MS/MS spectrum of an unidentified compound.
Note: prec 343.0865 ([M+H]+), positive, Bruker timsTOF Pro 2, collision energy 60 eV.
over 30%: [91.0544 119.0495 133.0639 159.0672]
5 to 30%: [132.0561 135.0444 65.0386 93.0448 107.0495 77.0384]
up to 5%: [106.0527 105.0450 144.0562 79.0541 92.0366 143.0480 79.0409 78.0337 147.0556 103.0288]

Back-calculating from [M+H]+, 343.0865 - 1.0073 yields a neutral mass of 342.0792 Da.
104 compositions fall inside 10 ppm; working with C16H14N4O3S (+1.6 ppm; RDBE 12).
How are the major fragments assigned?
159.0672 C8H7N4+, loss of C8H8O3S
144.0562 C8H6N3+, loss of C8H9NO3S
119.0495 C8H7O+, loss of C8H8N4O2S
107.0495 C7H7O+, loss of C9H8N4O2S
93.0448 C5H5N2+, loss of C11H10N2O3S
91.0544 C7H7+, loss of C9H8N4O3S; benzyl/tropylium
77.0384 C6H5+, loss of C10H10N4O3S; phenyl
65.0386 C5H5+, loss of C11H10N4O3S
Fragment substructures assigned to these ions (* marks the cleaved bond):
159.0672 *Nc1cccnc1-n1cccn1
144.0562 *c1cccnc1-n1cccn1
119.0495 *c1ccc2c(c1)CCO2
93.0448 *Nc1cccnc1*
The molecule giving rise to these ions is O=S(=O)(Nc1cccnc1-n1cccn1)c1ccc2c(c1)CCO2 (C16H14N4O3S).
